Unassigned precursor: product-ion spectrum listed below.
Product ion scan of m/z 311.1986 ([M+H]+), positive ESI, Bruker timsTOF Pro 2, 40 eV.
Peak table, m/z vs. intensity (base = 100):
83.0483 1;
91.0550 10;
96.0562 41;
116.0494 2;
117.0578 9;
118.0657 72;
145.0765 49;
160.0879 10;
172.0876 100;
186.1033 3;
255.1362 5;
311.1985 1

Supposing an [M+H]+ ion, M works out to 311.1986 - 1.0073 = 310.1913 Da.
We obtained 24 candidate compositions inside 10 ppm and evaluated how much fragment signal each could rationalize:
C14H23FN6O -1.3 ppm, 61%
C17H22N6 +2.3 ppm, 96%
C14H26N6S -8.5 ppm, 61%
Note: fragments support C17H22N6 best. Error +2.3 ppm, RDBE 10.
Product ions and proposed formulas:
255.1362 C13H15N6+, loss of butene (C4H8)
172.0876 C10H10N3+, loss of C7H13N3
160.0879 C9H10N3+, loss of C8H13N3
118.0657 C8H8N+, loss of C9H15N5
117.0578 C8H7N+, loss of C9H16N5
96.0562 C4H6N3+, loss of C13H17N3
91.0550 C7H7+, loss of C10H16N6; benzyl/tropylium
Putative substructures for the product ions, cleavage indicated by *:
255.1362 *n1nccc1NCc1ccc(-n2cncn2)c(C)c1
172.0876 *Cc1ccc(-n2cncn2)c(C)c1
160.0879 *c1ccc(-n2cncn2)c(C)c1
118.0657 *NCc1ccc(*)c(C)c1
These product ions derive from Cc1cc(CNc2ccnn2CC(C)C)ccc1-n1cncn1, molecular formula C17H22N6.
